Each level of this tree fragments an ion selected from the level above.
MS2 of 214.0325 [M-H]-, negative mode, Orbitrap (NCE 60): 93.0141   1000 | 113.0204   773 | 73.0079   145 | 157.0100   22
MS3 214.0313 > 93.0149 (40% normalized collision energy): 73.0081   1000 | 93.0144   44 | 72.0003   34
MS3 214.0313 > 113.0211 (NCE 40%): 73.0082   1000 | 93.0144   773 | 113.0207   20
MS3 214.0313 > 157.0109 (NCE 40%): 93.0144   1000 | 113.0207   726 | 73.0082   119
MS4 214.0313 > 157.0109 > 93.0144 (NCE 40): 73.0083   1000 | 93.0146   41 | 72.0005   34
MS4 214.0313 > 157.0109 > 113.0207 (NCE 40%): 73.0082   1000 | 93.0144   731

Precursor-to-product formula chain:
C9H6F2NO3- -(C3H4FNO3)-> C6H2F-
C9H6F2NO3- -(C3H3NO3)-> C6H3F2-
C9H6F2NO3- -(C2H3NO)-> C7H3F2O2- -(CHFO2)-> C6H2F-
C9H6F2NO3- -(C2H3NO)-> C7H3F2O2- -(CO2)-> C6H3F2-
Formula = C9H7F2NO3
Smiles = O=C(O)CNC(=O)c1ccc(F)c(F)c1
